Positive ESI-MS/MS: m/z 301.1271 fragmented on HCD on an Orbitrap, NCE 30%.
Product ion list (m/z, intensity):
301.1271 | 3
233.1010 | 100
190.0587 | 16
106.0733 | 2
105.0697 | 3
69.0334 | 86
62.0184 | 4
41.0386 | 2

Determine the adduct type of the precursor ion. [M+H]+
Identify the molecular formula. C13H15F3N4O
What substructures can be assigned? amide, piperazine, pyrimidine, trifluoromethyl
Output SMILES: FC(F)(F)c1ccnc(N2CCN(C(=O)C3CC3)CC2)n1
Which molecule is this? 2-(4-cyclopropanecarbonylpiperazin-1-yl)-4-(trifluoromethyl)pyrimidine
